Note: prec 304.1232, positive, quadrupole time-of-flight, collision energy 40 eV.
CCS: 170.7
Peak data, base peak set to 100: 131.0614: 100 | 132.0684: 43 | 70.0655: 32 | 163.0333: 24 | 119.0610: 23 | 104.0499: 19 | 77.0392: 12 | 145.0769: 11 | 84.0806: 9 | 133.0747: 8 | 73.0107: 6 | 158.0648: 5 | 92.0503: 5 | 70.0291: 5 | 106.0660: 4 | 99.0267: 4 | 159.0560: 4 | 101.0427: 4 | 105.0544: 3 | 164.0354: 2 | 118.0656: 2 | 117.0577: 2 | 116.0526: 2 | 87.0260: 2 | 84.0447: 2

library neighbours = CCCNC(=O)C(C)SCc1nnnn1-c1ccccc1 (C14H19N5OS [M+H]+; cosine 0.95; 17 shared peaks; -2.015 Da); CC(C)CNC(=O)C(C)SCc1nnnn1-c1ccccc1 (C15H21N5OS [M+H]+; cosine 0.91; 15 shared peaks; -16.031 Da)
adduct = [M+H]+
formula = C14H17N5OS
smiles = C=CCNC(=O)C(C)SCc1nnnn1-c1ccccc1
